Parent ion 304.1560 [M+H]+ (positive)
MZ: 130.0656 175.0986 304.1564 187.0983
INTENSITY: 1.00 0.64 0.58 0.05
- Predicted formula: C18H17N5
- The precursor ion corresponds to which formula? C18H18N5+
- What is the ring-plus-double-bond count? 13
- Functional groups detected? aniline nitrogen; benzene ring; indole
- Candidate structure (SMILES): Cn1cnnc1-c1cccc(NCc2cccc3cc[nH]c23)c1
- Exam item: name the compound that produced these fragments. N-[(1H-indol-7-yl)methyl]-3-(4-methyl-4H-1,2,4-triazol-3-yl)aniline
- Instrument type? Bruker timsTOF Pro 2
- CE: 20 eV
- CCS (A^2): 167.8
